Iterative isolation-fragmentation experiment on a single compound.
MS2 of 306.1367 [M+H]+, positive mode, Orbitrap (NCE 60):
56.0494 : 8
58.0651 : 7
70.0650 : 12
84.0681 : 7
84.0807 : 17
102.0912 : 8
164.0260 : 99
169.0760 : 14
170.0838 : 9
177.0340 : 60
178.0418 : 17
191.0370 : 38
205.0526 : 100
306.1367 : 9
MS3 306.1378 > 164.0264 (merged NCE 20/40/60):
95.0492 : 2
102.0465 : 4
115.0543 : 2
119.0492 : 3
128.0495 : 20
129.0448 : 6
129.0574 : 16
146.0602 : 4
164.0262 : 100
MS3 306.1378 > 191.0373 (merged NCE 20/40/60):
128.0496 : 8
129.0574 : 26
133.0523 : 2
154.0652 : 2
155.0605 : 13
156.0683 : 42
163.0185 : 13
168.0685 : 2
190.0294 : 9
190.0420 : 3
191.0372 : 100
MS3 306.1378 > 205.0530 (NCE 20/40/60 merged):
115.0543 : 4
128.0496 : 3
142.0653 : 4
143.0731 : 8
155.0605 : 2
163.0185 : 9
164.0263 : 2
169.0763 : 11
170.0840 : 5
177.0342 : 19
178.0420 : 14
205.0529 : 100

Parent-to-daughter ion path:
C16H21ClN3O+ -(C7H14N2O)-> C9H7ClN+
C16H21ClN3O+ -(C6H13NO)-> C10H8ClN2+
C16H21ClN3O+ -(C5H11NO)-> C11H10ClN2+
{"formula": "C16H20ClN3O", "smiles": "OCCCN1CCN(c2ccnc3cc(Cl)ccc23)CC1", "name": "3-[4-(7-chloro-4-quinolinyl)-1-piperazinyl]-1-propanol"}
